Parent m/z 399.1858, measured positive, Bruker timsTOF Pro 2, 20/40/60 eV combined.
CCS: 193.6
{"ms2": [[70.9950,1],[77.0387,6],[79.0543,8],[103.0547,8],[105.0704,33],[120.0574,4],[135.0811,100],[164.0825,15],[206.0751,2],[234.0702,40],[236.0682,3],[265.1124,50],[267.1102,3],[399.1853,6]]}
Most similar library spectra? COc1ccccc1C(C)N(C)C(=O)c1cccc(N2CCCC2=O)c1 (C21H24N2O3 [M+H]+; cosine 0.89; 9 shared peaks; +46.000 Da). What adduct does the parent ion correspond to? [M+H]+. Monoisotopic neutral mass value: 398.1776. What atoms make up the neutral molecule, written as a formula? C21H26N4O2S. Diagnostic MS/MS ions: 77.0387 = phenyl. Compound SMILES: COc1ccccc1C(C)N(C)Cc1csc(-c2c(C)c(C)nn(C)c2=O)n1.
